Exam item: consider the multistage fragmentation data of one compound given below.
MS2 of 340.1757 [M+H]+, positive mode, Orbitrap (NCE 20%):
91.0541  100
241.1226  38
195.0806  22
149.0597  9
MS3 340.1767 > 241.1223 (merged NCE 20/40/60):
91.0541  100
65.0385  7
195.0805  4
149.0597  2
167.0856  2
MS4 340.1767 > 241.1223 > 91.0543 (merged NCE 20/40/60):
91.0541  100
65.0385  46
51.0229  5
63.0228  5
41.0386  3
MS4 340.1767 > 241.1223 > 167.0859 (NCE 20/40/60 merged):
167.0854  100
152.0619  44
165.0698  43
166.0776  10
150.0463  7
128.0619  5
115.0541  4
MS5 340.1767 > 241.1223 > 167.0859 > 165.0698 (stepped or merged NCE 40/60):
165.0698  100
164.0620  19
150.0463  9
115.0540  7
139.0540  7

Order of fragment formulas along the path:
C18H22N5O2+ -(C2H5N5)-> C16H17O2+ -(C9H10O2)-> C7H7+
C18H22N5O2+ -(C2H5N5)-> C16H17O2+ -(C3H6O2)-> C13H11+ -(H2)-> C13H9+
Identify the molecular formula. C18H21N5O2. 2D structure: CCOc1cc(CNc2nnnn2C)ccc1OCc1ccccc1.
